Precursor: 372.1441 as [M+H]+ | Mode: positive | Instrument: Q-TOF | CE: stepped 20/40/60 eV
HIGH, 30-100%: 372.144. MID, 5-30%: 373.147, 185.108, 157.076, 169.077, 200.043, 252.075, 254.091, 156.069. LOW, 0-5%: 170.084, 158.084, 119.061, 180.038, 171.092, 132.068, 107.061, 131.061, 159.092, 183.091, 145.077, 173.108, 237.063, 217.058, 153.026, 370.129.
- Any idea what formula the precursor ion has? C19H17F3N5+
- Composition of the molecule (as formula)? C19H16F3N5
- Note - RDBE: 13
- What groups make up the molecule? nitrile; benzene ring; pyridine; piperidine; imidazole; trifluoromethyl
- Elucidated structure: N#Cc1ccc(C(F)(F)F)nc1N1CCC(c2nc3ccccc3[nH]2)CC1
